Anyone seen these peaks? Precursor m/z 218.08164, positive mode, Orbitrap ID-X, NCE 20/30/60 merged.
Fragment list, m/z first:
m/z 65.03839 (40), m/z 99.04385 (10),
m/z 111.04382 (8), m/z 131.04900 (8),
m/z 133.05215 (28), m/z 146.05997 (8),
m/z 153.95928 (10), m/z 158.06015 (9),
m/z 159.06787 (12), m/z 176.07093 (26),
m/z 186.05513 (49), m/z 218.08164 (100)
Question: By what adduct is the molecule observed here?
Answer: [M+H-H2O]+
Question: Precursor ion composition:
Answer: C12H12NO3+
Question: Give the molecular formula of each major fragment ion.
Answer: 186.05513 C11H8NO2+, 176.07093 C10H10NO2+, 159.06787 C10H9NO+, 158.06015 C10H8NO+, 133.05215 C8H7NO+, 111.04382 C6H7O2+, 99.04385 C5H7O2+, 65.03839 C5H5+
Question: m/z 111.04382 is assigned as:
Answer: C6H7O2+
Question: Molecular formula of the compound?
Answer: C12H13NO4
Question: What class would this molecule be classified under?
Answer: 1-hydroxy-2-unsubstituted benzenoids
Question: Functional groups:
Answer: ester, phenol, methoxy, benzene ring
Question: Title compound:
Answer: 3-(4-HYDROXYPHENYL)-4,5-DIHYDRO-5-ISOXAZOLE-ACETIC ACID METHYL ESTER
Question: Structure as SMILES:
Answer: COC(=O)CC1CC(c2ccc(O)cc2)=NO1
